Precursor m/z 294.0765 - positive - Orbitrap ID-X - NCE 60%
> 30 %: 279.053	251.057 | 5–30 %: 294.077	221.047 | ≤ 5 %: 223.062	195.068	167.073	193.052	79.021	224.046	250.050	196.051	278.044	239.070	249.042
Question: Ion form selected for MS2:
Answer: [M+H]+
Question: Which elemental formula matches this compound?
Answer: C17H11NO4
Question: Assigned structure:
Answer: COc1cccc2c1cc1c3c(cc4c(c32)OCO4)C(=O)N1
Question: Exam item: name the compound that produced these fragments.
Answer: Aristololactam
